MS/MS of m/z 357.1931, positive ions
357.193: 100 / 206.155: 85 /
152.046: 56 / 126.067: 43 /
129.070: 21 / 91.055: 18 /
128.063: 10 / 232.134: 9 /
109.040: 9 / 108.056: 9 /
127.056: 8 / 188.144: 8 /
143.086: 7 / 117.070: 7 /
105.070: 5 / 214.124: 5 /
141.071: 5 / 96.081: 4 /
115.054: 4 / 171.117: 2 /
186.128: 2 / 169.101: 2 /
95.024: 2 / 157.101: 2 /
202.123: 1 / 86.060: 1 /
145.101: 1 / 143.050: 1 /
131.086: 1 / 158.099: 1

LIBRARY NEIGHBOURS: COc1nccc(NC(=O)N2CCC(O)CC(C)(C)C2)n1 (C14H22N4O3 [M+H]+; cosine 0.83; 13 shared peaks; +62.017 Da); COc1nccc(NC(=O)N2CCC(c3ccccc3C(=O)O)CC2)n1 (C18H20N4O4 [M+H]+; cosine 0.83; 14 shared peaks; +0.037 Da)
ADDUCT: [M+H]+
CANDIDATE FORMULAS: C19H24N4O3 (+2.8 ppm), C16H34ClO4P (-7.0 ppm), C16H30F2O4S (+7.1 ppm), C24H24N2O (-8.5 ppm); 49 CHNOPSFCl formulas within 10 ppm
FORMULA: C19H24N4O3
PRECURSOR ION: C19H25N4O3+
FRAGMENTS: 206.155 C13H20NO+, 152.046 C6H6N3O2+, 126.067 C5H8N3O+
DIAGNOSTIC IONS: 91.055 = benzyl/tropylium
GROUPS: alcohol, methoxy, urea, benzene ring, piperidine, pyrimidine
SMILES: COc1nccc(NC(=O)N2CCCC(CO)(Cc3ccccc3)C2)n1
INSTRUMENT: Bruker timsTOF Pro 2
COLLISION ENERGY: stepped 20/40/60 eV
CCS: 182.8
